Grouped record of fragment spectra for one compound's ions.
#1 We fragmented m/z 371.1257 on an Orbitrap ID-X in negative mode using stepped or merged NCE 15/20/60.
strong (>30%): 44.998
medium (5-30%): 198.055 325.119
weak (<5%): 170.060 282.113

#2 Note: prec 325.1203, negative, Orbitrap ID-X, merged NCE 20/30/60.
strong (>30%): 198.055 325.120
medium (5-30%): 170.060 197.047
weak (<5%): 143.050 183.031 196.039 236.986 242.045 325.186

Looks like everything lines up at 326.1275 from 371.1257 as [M+HCOO]-; 326.1276 from 325.1203 as [M-H]- neutral.
1. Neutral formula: C18H18N2O4
2. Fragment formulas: from the [M+HCOO]- precursor, 325.119 C18H17N2O4-, 282.113 C17H16NO3-, 198.055 C12H8NO2-
3. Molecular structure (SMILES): Cn1c(C(=O)NCC2CCCO2)cc2c(=O)oc3ccccc3c21
4. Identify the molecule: 1-METHYL-4-OXO-N-[(OXOLAN-2-YL)METHYL]-1H,4H-CHROMENO[4,3-B]PYRROLE-2-CARBOXAMIDE
